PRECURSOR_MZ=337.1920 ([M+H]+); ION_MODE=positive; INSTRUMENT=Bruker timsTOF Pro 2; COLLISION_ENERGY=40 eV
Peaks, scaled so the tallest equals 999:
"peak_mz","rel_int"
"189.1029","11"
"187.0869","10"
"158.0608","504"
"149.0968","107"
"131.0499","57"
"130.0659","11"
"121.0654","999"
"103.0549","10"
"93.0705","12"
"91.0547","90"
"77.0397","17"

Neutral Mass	336.1838
Precursor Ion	C21H25N2O2+
Formula	C21H24N2O2
Groups	methoxy, tertiary amine, benzene ring, pyridine
Smiles	C(c1cc2ccccc2c(=O)[nH]1)N(C)C(CC)c1cccc(OC)c1
Name	3-({[1-(3-methoxyphenyl)propyl](methyl)amino}methyl)-1,2-dihydroisoquinolin-1-one
